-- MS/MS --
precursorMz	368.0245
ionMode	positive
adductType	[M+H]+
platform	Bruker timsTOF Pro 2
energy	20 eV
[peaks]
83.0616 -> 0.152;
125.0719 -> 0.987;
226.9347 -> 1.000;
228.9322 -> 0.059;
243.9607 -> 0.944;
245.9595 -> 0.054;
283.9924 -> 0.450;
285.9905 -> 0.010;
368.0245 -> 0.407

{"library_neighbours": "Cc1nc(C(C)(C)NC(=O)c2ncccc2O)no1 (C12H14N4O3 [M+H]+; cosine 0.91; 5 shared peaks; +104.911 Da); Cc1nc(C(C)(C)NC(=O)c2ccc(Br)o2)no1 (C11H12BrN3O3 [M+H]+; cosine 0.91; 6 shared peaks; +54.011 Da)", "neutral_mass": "367.0168", "formula": "C14H14BrN3O4", "fragments": "243.9607 C8H7BrNO3+, 226.9347 C8H4BrO3+, 125.0719 C6H9N2O+", "smiles": "Cc1nc(C(C)(C)NC(=O)c2cc(Br)cc(C(=O)O)c2)no1"}
